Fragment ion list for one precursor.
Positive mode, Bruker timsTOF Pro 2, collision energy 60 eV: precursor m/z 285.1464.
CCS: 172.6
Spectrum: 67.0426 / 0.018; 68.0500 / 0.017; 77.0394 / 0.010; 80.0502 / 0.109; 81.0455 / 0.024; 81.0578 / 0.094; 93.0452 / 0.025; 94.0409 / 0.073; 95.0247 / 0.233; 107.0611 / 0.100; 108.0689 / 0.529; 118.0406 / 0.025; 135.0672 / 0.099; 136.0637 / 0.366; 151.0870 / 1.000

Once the [M+H]+ adduct is accounted for, M = 285.1464 - 1.0073 = 284.1391 Da.
26 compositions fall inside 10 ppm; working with C14H16N6O (+2.0 ppm; RDBE 10).
Consistent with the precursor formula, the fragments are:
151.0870 C8H11N2O+, loss of C6H6N4
135.0672 C6H7N4+, loss of C8H10N2O
108.0689 C6H8N2+, loss of C8H9N4O
107.0611 C6H7N2+, loss of C8H10N4O
95.0247 C4H3N2O+, loss of C10H14N4
94.0409 C4H4N3+, loss of C10H13N3O
Fragments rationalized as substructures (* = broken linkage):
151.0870 *C(=O)c1cc(C(C)(C)C)n[nH]1
135.0672 *Nc1ccnc2ccnn12
95.0247 *C(=O)c1cc(*)n[nH]1
Answer: C14H16N6O, c1cnn2c(NC(=O)c3cc(C(C)(C)C)n[nH]3)ccnc12
